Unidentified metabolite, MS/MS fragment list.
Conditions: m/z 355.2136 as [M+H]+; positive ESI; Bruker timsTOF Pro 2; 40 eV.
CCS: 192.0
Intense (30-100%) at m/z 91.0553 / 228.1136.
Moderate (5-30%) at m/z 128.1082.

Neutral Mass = 354.2056
Precursor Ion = C20H27N4O2+
Fragments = 228.1136 C13H14N3O+; 128.1082 C7H14NO+; 91.0553 C7H7+
Diagnostic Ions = 91.0553 = benzyl/tropylium
Formula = C20H26N4O2
Rdbe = 10
Groups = alcohol; urea; benzene ring; piperidine; pyrrolidine; imidazole
Smiles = c1cn(Cc2ccccc2)c(CCNC(=O)N2C3CCC2CC(O)C3)n1
